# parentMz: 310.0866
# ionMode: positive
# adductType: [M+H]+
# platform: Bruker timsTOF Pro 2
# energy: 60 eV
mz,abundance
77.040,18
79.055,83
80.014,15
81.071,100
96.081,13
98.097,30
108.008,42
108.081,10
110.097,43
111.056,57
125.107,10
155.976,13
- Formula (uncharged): C13H15N3O4S
- formula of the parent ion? C13H16N3O4S+
- Assign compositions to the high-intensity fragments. 111.056 C5H7N2O+, 81.071 C6H9+, 79.055 C6H7+
- Known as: 5-[(3-oxo-decahydroquinoxalin-1-yl)sulfonyl]furan-2-carbonitrile
- Inferred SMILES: C1CCCC2NC(=O)CN(S(=O)(=O)c3ccc(C#N)o3)C12
